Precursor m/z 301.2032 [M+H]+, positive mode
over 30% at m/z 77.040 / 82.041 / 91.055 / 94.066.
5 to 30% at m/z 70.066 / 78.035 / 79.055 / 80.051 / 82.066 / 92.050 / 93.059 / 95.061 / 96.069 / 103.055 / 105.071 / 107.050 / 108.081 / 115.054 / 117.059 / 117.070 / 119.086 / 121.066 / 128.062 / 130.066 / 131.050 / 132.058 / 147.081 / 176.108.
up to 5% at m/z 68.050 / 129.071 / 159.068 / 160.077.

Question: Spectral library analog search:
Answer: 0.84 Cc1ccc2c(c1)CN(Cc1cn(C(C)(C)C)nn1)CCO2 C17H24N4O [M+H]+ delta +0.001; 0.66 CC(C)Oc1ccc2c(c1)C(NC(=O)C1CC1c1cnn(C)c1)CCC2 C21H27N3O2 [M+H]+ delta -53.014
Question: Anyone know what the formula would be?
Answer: C17H24N4O
Question: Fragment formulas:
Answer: 176.108 C11H14NO+; 119.086 C9H11+; 115.054 C9H7+; 107.050 C7H7O+; 94.066 C6H8N+; 91.055 C7H7+; 82.041 C3H4N3+; 77.040 C6H5+
Question: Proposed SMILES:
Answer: CC1COc2ccccc2CN1Cc1cn(C(C)(C)C)nn1
Question: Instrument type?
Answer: Bruker timsTOF Pro 2
Question: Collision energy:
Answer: 60 eV
Question: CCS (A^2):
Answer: 175.3
